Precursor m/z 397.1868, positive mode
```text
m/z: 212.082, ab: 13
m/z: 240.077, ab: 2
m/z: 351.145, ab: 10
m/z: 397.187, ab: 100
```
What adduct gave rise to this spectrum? [M+H]+. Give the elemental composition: C21H24N4O4. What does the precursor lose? C2H6O (ethanol) to 351.145. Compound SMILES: CCOC(=O)C1CCCN(C(=O)Cn2ccc3ccc(-c4nnc(C)o4)cc32)C1. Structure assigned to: ETHYL 1-{2-[6-(5-METHYL-1,3,4-OXADIAZOL-2-YL)-1H-INDOL-1-YL]ACETYL}PIPERIDINE-3-CARBOXYLATE. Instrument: Orbitrap ID-X. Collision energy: NCE 20%.
